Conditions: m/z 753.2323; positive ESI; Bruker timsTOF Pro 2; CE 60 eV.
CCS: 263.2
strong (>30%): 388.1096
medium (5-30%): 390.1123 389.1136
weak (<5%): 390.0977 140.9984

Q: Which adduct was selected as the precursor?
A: [2M+Na]+
Q: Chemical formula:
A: C17H20FN3O3S
